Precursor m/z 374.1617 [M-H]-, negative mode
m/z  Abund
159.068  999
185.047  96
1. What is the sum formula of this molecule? C21H21N5O2
2. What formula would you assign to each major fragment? 185.047 C9H5N4O-; 159.068 C8H7N4-
3. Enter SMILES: O=C(Nc1cc(-c2ccncc2)n[nH]1)C1CCN(C(=O)c2ccccc2)CC1
4. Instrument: Bruker timsTOF Pro 2
5. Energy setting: 60 eV
6. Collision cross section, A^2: 212.9
